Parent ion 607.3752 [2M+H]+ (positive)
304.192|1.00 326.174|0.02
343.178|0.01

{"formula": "C18H25NO3", "precursor_ion": "C36H51N2O6+", "fragments": "304.192 C18H26NO3+", "instrument": "Bruker timsTOF Pro 2", "collision_energy": "20 eV", "ccs": "251.8"}
